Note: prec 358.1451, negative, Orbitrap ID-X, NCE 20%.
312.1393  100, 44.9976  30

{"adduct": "[M+HCOO]-", "neutral_mass": "313.1467", "candidate_formulas": "C22H19NO (+0.7 ppm), C14H20F5NO (+1.3 ppm), C13H28ClNO3S (-3.0 ppm), C10H22F2N5O2P (-3.3 ppm), C12H25FNO5P (+4.7 ppm); 16 CHNOPSFCl formulas within 5 ppm", "formula": "C22H19NO", "fragments": "312.1393 C22H18NO-", "smiles": "O=C(CCc1ccccc1)Nc1ccc2c(c1)Cc1ccccc1-2", "name": "N-(9H-fluoren-2-yl)-3-phenylpropanamide"}
